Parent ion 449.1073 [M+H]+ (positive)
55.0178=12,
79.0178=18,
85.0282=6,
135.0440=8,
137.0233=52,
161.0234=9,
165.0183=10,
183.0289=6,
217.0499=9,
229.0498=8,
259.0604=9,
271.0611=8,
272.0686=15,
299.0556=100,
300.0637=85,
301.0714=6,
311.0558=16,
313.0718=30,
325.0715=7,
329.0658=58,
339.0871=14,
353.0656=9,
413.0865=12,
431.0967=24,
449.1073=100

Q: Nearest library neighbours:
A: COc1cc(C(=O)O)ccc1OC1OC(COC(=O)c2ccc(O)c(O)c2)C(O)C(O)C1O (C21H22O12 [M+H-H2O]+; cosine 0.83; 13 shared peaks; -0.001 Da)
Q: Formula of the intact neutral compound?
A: C21H20O11
Q: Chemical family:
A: Flavonoid glycosides
Q: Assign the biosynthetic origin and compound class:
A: Shikimates and Phenylpropanoids / Flavonoids
Q: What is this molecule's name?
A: Orientin
Q: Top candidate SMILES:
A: O=c1cc(-c2ccc(O)c(O)c2)oc2c(C3OC(CO)C(O)C(O)C3O)c(O)cc(O)c12
Q: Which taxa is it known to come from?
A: Passiflora incarnata, Vitex polygama, Trollius chinensis, among others
Q: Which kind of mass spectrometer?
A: Orbitrap ID-X, MSn scans merged into one pseudo-MS2
Q: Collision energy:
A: stepped or merged NCE 15/20/40/60
